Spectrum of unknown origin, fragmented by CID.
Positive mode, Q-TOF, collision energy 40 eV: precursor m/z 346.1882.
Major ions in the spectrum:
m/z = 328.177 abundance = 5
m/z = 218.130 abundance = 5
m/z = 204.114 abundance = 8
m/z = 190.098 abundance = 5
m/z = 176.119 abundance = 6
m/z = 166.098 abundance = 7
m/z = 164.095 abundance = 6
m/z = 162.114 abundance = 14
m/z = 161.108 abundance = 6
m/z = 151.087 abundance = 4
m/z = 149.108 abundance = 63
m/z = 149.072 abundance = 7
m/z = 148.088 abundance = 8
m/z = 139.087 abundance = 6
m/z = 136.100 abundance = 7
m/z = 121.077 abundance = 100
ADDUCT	[M+H]+
FORMULA	C17H23N5O3
GROUPS	amide; aniline nitrogen; pyridine; pyrazole
SMILES	CCn1cc(OC2COCC2NC(=O)c2cc(N(C)C)ccn2)cn1
